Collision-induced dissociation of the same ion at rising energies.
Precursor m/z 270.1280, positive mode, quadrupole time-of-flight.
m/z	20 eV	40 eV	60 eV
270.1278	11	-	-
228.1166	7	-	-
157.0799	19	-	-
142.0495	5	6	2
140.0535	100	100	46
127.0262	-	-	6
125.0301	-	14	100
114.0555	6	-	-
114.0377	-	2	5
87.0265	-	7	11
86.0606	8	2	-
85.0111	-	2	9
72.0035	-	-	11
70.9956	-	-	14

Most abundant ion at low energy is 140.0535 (C7H10NS+); at high energy it is 125.0301 (C6H7NS+).
1. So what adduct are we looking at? [M+H]+
2. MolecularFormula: C12H19N3O2S
3. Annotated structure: CCc1csc(C(C)NC(=O)C(C)NC(C)=O)n1
